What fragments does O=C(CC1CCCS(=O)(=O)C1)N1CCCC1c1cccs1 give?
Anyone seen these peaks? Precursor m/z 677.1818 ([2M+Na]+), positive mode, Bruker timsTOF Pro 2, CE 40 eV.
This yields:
350.086:100[C15H21NNaO3S2+] 244.100:10[C11H18NO3S+] 70.063:3[C4H8N+]
Ion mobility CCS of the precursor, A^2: 250.5
